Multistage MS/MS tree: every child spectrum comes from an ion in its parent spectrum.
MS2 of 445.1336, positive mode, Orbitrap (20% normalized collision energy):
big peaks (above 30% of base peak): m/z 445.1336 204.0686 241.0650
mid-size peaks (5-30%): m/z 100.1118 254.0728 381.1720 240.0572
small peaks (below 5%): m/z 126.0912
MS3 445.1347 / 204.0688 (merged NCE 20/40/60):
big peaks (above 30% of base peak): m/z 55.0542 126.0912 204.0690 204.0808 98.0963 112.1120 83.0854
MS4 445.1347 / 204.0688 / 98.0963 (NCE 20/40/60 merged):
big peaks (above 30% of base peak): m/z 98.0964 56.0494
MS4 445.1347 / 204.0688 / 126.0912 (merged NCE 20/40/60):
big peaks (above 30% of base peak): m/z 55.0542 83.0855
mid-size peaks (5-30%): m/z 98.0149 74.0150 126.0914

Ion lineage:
C23H26ClN2O3S+, minus C15H12ClN gives C8H14NO3S+, minus C2H2O3S gives C6H12N+
C23H26ClN2O3S+, minus C15H12ClN gives C8H14NO3S+, minus CH2O2S gives C7H12NO+
adduct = [M+H]+
formula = C23H25ClN2O3S
smiles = CC1CCN(C(=O)CS(=O)(=O)c2cn(Cc3ccccc3Cl)c3ccccc23)CC1
